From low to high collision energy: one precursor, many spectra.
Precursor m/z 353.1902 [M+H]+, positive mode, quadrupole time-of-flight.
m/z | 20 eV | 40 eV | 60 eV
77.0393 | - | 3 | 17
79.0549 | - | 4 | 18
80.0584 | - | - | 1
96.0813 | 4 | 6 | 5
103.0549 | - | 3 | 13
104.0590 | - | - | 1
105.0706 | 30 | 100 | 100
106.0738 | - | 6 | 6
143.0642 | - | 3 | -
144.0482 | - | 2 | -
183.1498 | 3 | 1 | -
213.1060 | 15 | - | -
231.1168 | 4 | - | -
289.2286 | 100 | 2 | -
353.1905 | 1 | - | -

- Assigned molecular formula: C18H28N2O3S
- Annotated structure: Cc1cccc(CS(=O)(=O)N2CCCC(CNC(=O)C(C)C)C2)c1
